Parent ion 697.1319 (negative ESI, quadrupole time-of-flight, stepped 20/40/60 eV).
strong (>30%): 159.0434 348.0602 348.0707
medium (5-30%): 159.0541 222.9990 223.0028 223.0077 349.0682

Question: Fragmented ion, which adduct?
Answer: [2M-H]-
Question: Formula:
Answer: C13H14F3N3O3S
